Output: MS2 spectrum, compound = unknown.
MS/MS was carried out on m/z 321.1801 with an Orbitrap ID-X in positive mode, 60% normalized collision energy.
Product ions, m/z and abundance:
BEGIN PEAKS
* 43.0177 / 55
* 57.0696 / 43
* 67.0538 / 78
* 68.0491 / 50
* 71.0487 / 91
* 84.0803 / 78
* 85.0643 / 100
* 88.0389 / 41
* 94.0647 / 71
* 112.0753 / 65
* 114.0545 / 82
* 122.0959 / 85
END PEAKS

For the [M+H]+ case the neutral comes to 321.1801 - 1.0073 = 320.1728 Da.
We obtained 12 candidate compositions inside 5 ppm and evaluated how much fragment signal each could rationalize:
C12H25ClN6O2 +0.2 ppm, 100%
C11H25N6O3P +0.8 ppm, 100%
C10H21FN8O3 +2.4 ppm, 100%
C17H24N2O4 -2.4 ppm, 100%
C10H24N8O2S -4.6 ppm, 100%
Coverage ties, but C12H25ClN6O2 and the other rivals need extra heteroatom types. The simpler C17H24N2O4 is right (-2.4 ppm; RDBE 7).
Explained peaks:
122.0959 C8H12N+, loss of C9H13NO4
114.0545 C5H8NO2+, loss of C12H17NO2
112.0753 C6H10NO+, loss of C11H15NO3
94.0647 C6H8N+, loss of C11H17NO4
85.0643 C5H9O+, loss of C12H16N2O3
84.0803 C5H10N+, loss of C12H15NO4
71.0487 C4H7O+, loss of C13H18N2O3
67.0538 C5H7+, loss of C12H18N2O4
43.0177 C2H3O+, loss of C15H22N2O3
Putative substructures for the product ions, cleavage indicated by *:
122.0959 *Nc1ccccc1CC
112.0753 *C(*)NCC1CCCO1
94.0647 *Nc1ccccc1*
85.0643 *CC1CCCO1
Conclusion: 4-(2-ethylanilino)-4-oxo-2-(oxolan-2-ylmethylamino)butanoic acid, C17H24N2O4, c1ccc(CC)c(NC(=O)CC(NCC2CCCO2)C(=O)O)c1.
